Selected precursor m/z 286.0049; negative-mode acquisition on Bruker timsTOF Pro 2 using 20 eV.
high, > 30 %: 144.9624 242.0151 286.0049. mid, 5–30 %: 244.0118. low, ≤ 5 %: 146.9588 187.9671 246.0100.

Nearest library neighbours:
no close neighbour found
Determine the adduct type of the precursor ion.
[M-H]-
So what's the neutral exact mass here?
287.0116
Neutral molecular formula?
C12H11Cl2NO3
Label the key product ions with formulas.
242.0151 C11H10Cl2NO-; 187.9671 C7H4Cl2NO-; 144.9624 C6H3Cl2-
What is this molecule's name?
1-(3,4-dichlorobenzoyl)pyrrolidine-3-carboxylic acid
What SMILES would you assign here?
O=C(O)C1CCN(C(=O)c2ccc(Cl)c(Cl)c2)C1
